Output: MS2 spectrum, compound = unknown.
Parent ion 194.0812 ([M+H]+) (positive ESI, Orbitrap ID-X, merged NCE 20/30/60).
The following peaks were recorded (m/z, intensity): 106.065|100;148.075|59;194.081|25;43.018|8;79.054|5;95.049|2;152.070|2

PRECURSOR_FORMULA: C10H12NO3+
Fragment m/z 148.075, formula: C9H10NO+
Which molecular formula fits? C10H11NO3
What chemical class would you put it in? Benzenoids / Benzene and substituted derivatives
Structural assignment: CC(=O)Nc1ccc(CC(=O)O)cc1
Proposed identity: actarit
